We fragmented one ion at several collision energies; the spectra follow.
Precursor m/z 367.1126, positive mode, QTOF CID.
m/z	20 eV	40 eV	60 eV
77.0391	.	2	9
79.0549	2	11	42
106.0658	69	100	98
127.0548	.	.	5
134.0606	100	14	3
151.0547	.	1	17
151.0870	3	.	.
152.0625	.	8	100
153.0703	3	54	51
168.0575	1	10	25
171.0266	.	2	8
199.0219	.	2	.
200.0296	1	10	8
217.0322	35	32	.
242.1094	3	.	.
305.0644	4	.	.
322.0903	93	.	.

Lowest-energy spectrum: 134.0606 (C8H8NO+) on top. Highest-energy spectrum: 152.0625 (C12H8+) on top.
{"adduct": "[M+H]+", "fragments": "322.0903 C19H16NO2S+, 217.0322 C12H9O2S+, 153.0703 C12H9+, 152.0625 C12H8+, 151.0547 C12H7+, 134.0606 C8H8NO+, 106.0658 C7H8N+, 79.0549 C6H7+", "formula": "C20H18N2O3S", "smiles": "C(N)(=O)C(NS(=O)(=O)c1ccccc1-c1ccccc1)c1ccccc1", "name": "2-{[1,1'-biphenyl]-2-sulfonamido}-2-phenylacetamide"}
